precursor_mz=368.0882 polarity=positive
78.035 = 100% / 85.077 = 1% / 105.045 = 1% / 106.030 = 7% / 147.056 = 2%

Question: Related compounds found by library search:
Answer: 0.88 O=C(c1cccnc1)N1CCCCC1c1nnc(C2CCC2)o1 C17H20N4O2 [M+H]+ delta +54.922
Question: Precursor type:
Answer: [M+H]+
Question: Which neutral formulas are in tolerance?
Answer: C16H15F2N3O3S (+1.9 ppm), C10H18ClN7O4S (-5.5 ppm), C11H24ClFNO5PS (+6.5 ppm), C10H24Cl2FN5S2 (-6.8 ppm), C9H16F3N3O9 (-8.0 ppm); 137 CHNOPSFCl formulas within 10 ppm
Question: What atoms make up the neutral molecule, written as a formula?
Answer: C16H15F2N3O3S
Question: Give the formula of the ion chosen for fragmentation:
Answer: C16H16F2N3O3S+
Question: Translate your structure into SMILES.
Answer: S(=O)(=O)(c1c(F)cccc1F)N1CCN(C(=O)c2ccccn2)CC1
Question: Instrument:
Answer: Bruker timsTOF Pro 2
Question: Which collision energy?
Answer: 60 eV
Question: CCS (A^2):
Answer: 173.1
